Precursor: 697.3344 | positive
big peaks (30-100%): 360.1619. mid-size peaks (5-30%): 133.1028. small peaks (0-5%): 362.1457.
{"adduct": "[2M+Na]+", "neutral_mass": "337.1712", "formula": "C18H27NO3S", "smiles": "CC1CC(C(=O)Nc2ccccc2CS(C)(=O)=O)CC(C)(C)C1", "name": "N-[2-(methanesulfonylmethyl)phenyl]-3,3,5-trimethylcyclohexane-1-carboxamide", "instrument": "Bruker timsTOF Pro 2", "collision_energy": "40 eV", "ccs": "261.6"}
